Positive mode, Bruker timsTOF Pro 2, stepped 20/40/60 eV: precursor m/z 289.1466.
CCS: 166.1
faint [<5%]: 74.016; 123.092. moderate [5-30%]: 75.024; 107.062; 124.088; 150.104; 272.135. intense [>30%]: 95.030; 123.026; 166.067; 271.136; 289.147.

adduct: [M+H]+
neutral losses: H2O (water) to 271.136
formula: C15H17FN4O
groups: amide; aniline nitrogen; benzene ring; pyrimidine; aryl fluoride
smiles: c1c(C)nc(NCCNC(=O)c2ccc(F)cc2)nc1C
